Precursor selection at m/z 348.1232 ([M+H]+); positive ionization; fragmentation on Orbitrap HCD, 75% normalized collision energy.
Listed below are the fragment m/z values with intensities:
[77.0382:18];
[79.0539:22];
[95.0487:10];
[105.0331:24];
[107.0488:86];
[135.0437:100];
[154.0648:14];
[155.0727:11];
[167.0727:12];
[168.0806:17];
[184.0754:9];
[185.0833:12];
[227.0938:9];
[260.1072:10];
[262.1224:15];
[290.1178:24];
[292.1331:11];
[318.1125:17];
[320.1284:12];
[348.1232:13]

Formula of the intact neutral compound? C21H17NO4
Structural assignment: c1cc2c(cc1Cc1cncc(Cc3ccc4c(c3)OCO4)c1)OCO2
